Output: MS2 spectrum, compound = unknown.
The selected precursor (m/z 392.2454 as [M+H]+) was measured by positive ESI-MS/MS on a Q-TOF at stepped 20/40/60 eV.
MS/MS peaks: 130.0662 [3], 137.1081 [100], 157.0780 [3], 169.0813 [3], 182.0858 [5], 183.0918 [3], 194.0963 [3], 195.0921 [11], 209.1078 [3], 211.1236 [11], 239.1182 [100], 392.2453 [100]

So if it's [M+H]+, the molecule itself is 392.2454 - 1.0073 = 391.2381 Da.
33 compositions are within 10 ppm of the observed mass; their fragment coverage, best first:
C23H29N5O +2.3 ppm, 96%
C15H31ClFN9 +1.6 ppm, 86%
C18H29F4N5 +5.7 ppm, 82%
On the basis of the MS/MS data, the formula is C23H29N5O (+2.3 ppm; 12 rings and double bonds).
Explaining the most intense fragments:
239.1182 C15H15N2O+, loss of C8H15N3
211.1236 C14H15N2+, loss of C9H15N3O
209.1078 C14H13N2+, loss of C9H17N3O
195.0921 C13H11N2+, loss of C10H19N3O
183.0918 C12H11N2+, loss of C11H19N3O
182.0858 C12H10N2+, loss of C11H20N3O
137.1081 C8H13N2+, loss of C15H17N3O
Matched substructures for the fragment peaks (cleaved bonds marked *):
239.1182 *C(=O)c1nn(-c2ccccc2)c2c1CCCCC2
211.1236 *c1nn(-c2ccccc2)c2c1CCCCC2
209.1078 *c1nn(-c2ccccc2)c2c1CCCCC2
137.1081 *CCc1c(C)nn(C)c1C
Answer: C23H29N5O, Cc1nn(C)c(C)c1CCNC(=O)c1nn(-c2ccccc2)c2c1CCCCC2
